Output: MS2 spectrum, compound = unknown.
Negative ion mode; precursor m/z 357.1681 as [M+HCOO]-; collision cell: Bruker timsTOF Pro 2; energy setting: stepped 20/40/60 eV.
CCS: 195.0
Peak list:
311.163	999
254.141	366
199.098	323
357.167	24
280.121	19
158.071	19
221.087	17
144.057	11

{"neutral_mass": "312.1699", "precursor_ion": "C17H21N6O3-", "fragments": "311.163 C16H19N6O-, 254.141 C14H16N5-, 199.098 C11H11N4-", "neutral_losses": "CH2O2 (formic acid from the adduct) to 311.163", "formula": "C16H20N6O", "rdbe": "10", "groups": "urea, pyridine, pyrimidine", "smiles": "CNC(=O)NC1CN(c2nc(-c3ccncc3)nc(C)c2C)C1"}
